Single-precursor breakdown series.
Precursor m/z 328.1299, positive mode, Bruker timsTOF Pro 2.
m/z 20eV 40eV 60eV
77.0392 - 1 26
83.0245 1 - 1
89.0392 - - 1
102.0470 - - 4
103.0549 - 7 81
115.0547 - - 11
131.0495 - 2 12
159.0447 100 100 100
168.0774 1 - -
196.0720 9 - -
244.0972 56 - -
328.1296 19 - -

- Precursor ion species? [M+H]+
- Major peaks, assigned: 244.0972 C14H14NO3+; 159.0447 C10H7O2+; 131.0495 C9H7O+; 115.0547 C9H7+; 103.0549 C8H7+; 77.0392 C6H5+
- Formula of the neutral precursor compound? C17H17N3O4
- What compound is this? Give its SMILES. Cc1noc(C2CC(O)CN2C(=O)c2oc3ccccc3c2C)n1
- Compound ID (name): (3R,5R)-5-(3-methyl-1,2,4-oxadiazol-5-yl)-1-(3-methyl-1-benzofuran-2-carbonyl)pyrrolidin-3-ol
